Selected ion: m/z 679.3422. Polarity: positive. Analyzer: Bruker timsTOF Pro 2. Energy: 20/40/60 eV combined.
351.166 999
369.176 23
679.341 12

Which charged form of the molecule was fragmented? [2M+Na]+
Identify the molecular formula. C17H23F3N2O
